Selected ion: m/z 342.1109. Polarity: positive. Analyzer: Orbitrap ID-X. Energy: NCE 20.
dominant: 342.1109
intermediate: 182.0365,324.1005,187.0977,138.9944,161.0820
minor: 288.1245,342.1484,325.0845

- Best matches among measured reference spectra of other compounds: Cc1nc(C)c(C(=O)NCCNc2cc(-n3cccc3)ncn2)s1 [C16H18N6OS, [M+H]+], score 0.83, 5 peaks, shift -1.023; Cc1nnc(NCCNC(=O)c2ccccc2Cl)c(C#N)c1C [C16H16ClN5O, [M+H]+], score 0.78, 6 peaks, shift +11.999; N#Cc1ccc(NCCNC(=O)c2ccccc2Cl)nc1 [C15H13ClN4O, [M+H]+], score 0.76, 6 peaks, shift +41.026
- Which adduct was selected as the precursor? [M+H]+
- Formula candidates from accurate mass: C17H16ClN5O (-2.1 ppm), C10H15F4N7S (-2.8 ppm), C20H17F2NS (-4.0 ppm); 39 CHNOPSFCl formulas within 5 ppm
- Proposed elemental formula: C17H16ClN5O
- List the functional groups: amide, benzene ring, pyrimidine, aryl chloride
- Inferred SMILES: O=C(NCCNc1cc(-n2cccc2)ncn1)c1ccccc1Cl
